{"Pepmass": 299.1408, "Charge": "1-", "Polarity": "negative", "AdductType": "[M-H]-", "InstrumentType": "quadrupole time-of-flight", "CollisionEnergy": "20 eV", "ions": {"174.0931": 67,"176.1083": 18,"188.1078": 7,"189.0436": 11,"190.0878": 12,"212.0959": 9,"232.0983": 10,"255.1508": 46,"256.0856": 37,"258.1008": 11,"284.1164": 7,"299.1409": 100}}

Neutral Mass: 300.1474
Precursor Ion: C17H19N2O3-
Fragments: 256.0856 C14H12N2O3-, 255.1508 C16H19N2O-, 174.0931 C11H12NO-
Formula: C17H20N2O3
Rdbe: 9
Groups: amide, phenol, benzene ring
Name: 3-cyclopropyl-N-[4-hydroxy-2-methyl-5-(propan-2-yl)phenyl]-1,2-oxazole-4-carboxamide
Smiles: Cc1cc(O)c(C(C)C)cc1NC(=O)c1conc1C1CC1
